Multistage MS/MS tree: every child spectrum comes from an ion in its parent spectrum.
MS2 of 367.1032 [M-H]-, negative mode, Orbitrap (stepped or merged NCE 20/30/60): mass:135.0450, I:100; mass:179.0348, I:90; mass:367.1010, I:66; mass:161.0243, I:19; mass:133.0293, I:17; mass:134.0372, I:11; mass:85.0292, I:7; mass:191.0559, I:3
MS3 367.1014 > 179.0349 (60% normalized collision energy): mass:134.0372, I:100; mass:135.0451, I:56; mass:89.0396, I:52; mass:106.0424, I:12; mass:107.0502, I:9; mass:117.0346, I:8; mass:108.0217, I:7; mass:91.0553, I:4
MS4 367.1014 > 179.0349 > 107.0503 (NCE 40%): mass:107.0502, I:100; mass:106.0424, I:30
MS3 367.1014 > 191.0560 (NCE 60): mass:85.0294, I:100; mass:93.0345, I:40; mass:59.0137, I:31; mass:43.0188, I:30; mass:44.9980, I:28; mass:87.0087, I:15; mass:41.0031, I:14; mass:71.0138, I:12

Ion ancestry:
C17H19O9- -(C8H12O5)-> C9H7O4- -(C2O3)-> C7H7O-
C17H19O9- -(C10H8O3)-> C7H11O6-
{"formula": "C17H20O9", "smiles": "COC(=O)C1(O)CC(O)C(O)C(OC(=O)C=Cc2ccc(O)c(O)c2)C1", "name": "Methyl chlorogenate"}
